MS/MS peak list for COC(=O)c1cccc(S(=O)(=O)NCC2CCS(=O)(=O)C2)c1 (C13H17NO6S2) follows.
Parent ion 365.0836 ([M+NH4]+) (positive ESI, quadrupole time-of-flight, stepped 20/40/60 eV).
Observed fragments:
105.0340	10	C7H5O+
120.0212	3	C7H4O2+
121.0286	4	C7H5O2+
135.0438	5	C8H7O2+
168.9956	12	C7H5O3S+
316.0309	100	C12H14NO5S2+
318.0283	17
348.0567	20	C13H18NO6S2+
